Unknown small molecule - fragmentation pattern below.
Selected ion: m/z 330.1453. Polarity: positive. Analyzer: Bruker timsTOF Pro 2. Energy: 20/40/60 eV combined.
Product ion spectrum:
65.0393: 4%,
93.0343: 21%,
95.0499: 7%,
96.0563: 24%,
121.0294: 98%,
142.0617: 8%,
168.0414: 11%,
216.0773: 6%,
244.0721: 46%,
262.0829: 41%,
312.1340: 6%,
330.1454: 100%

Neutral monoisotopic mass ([M+H]+): 330.1453 - 1.0073 = 329.1380 Da
For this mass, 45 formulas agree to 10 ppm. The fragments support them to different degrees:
C10H19N9O2S -0.7 ppm, 100%
C17H19N3O4 +1.4 ppm, 100%
C15H24NO5P -3.6 ppm, 100%
C16H24ClNO4 -4.1 ppm, 100%
Rather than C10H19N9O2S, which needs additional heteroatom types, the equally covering C17H19N3O4 is selected (+1.4 ppm, RDBE 10).
Key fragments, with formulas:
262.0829 C12H12N3O4+, loss of C5H8
244.0721 C12H10N3O3+, loss of C5H10O
216.0773 C11H10N3O2+, loss of C6H10O2
168.0414 C6H6N3O3+, loss of C11H14O
142.0617 C5H8N3O2+, loss of C12H12O2
121.0294 C7H5O2+, loss of C10H15N3O2
96.0563 C4H6N3+, loss of C13H14O4
95.0499 C6H7O+, loss of C11H13N3O3
93.0343 C6H5O+, loss of C11H15N3O3
ID: O=C(O)Cn1ccc(NC(=O)c2ccc(OC3CCCC3)cc2)n1  FORMULA: C17H19N3O4
